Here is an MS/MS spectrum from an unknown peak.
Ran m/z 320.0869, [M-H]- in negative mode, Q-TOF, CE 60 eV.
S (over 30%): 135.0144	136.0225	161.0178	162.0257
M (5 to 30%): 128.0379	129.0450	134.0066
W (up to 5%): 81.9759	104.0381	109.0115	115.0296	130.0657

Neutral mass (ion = [M-H]-): 320.0869 + 1.0073 = 321.0942 Da.
formula_candidates=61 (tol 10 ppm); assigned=C18H15N3OS; error=+1.8 ppm; rdbe=13
Fragment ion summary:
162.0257 C8H6N2S-, loss of C10H8NO
161.0178 C8H5N2S-, loss of C10H9NO
136.0225 C7H6NS-, loss of C11H8N2O
135.0144 C7H5NS-, loss of C11H9N2O
134.0066 C7H4NS-, loss of C11H10N2O
Observed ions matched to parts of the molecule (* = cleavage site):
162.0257 *Nc1sc2c(c1C#N)CCC2
161.0178 *Nc1sc2c(c1C#N)CCC2
136.0225 *Nc1sc2c(c1*)CCC2
135.0144 *Nc1sc2c(c1*)CCC2
The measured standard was N-{3-cyano-4H,5H,6H-cyclopenta[b]thiophen-2-yl}-2-(1H-indol-3-yl)acetamide (C18H15N3OS), SMILES N#Cc1c(NC(=O)Cc2c[nH]c3ccccc23)sc2c1CCC2.
A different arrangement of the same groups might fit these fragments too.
